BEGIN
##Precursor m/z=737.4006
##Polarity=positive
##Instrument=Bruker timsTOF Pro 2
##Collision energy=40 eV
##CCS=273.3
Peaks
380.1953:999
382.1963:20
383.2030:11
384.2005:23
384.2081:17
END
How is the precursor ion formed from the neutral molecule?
[2M+Na]+
Which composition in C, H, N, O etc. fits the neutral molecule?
C20H27N3O3
Precursor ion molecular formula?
C40H54N6NaO6+
Fragment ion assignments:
380.1953 C20H27N3NaO3+
